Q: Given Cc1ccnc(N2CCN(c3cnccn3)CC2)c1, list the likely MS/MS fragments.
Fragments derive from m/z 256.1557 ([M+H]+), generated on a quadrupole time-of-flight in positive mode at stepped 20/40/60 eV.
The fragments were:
1) picco 65.0395: 2
2) picco 79.0300: 8 (C4H3N2+)
3) picco 92.0500: 27 (C6H6N+)
4) picco 95.0611: 9
5) picco 108.0814: 3
6) picco 122.0719: 45 (C6H8N3+)
7) picco 133.0768: 3 (C8H9N2+)
8) picco 135.0923: 85 (C8H11N2+)
9) picco 148.0879: 3 (C8H10N3+)
10) picco 161.1080: 6 (C10H13N2+)
11) picco 256.1566: 100 (C14H18N5+)
